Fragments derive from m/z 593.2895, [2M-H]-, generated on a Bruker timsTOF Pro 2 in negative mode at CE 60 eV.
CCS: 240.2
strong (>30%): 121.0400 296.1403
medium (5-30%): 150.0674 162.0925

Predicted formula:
C17H19N3O2
Fragment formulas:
296.1403 C17H18N3O2-, 162.0925 C10H12NO-, 150.0674 C7H8N3O-, 121.0400 C6H5N2O-
2D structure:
Cc1ccccc1CCC(=O)N1CCc2nc[nH]c(=O)c2C1
